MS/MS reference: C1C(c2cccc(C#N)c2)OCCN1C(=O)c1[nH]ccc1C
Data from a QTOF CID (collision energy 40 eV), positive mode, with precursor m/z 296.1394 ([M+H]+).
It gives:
data = [(80.050, 11), (108.045, 100), (128.051, 3), (130.066, 5), (145.077, 4), (169.077, 4), (171.092, 6), (189.103, 6)]
Collision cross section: 169.8
